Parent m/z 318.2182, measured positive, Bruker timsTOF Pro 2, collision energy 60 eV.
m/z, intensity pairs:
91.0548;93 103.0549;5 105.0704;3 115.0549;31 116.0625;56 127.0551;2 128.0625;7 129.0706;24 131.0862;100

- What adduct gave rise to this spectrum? [M+H]+
- Elemental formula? C18H27N3O2
- Identify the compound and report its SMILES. C(N)(=O)CN(C)CC1CN(Cc2ccc3c(c2)CCC3)CCO1
